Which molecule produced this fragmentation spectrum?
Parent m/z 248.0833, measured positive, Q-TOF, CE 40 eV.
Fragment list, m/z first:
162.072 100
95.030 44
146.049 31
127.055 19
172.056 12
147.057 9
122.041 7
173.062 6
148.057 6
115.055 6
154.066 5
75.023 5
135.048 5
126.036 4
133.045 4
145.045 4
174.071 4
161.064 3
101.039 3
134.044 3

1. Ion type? [M+H]+
2. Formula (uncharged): C12H10FN3O2
3. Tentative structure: C1CC1c1c(C(=O)O)nnn1-c1cccc(F)c1
4. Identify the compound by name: 5-cyclopropyl-1-(3-fluorophenyl)-1H-1,2,3-triazole-4-carboxylic acid
